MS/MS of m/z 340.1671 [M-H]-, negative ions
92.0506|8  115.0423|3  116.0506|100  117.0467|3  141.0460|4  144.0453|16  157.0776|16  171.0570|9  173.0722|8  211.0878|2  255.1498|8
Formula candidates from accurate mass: C19H23N3O3 (+1.3 ppm), C14H23F4N3O2 (+5.1 ppm), C14H32ClN3S2 (+5.2 ppm), C11H24FN5O6 (+9.7 ppm); 42 CHNOPSFCl formulas within 10 ppm. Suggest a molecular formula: C19H23N3O3. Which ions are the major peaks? 171.0570 C10H7N2O-, 157.0776 C10H9N2-, 92.0506 C6H6N-. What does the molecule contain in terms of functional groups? carboxylic acid, amide, benzene ring, pyrazole. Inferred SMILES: Cc1nn(-c2ccccc2)cc1C(=O)N(C)C1(C(=O)O)CCCCC1. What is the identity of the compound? 1-(N-methyl-3-methyl-1-phenyl-1H-pyrazole-4-amido)cyclohexane-1-carboxylic acid. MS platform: Bruker timsTOF Pro 2. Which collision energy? 60 eV. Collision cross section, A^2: 183.7.
